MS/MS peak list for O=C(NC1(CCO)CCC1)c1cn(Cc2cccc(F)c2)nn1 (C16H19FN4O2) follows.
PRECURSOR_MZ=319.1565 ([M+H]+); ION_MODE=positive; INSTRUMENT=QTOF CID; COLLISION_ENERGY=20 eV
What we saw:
Tall [over 30%]: 221.084
Medium [5 to 30%]: 81.070,109.045,176.051,204.057,319.156
Short [up to 5%]: 126.072,148.056,150.072,193.077
Collision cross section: 179.6
